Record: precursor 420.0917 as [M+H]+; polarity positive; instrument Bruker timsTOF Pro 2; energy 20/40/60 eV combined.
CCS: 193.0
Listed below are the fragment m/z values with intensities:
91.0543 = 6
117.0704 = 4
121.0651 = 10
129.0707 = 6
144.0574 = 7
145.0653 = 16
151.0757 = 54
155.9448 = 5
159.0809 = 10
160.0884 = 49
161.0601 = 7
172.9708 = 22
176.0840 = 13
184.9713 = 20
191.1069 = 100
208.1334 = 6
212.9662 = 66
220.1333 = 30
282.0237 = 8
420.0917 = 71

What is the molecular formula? C19H22BrN3O3. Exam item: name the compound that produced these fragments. N-(5-bromopyridin-2-yl)-2-[2-(3,4-dimethoxyphenyl)pyrrolidin-1-yl]acetamide. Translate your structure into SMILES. Brc1ccc(NC(=O)CN2CCCC2c2ccc(OC)c(OC)c2)nc1.
